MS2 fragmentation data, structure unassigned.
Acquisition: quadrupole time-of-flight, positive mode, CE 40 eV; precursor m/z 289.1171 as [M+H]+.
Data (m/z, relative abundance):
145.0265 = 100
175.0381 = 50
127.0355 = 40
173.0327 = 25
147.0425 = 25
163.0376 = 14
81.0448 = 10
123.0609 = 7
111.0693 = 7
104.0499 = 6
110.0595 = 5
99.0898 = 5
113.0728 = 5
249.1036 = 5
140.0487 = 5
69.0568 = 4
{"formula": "C13H15F3N2O2", "smiles": "NC1CCN(C(=O)COc2cccc(C(F)(F)F)c2)C1"}
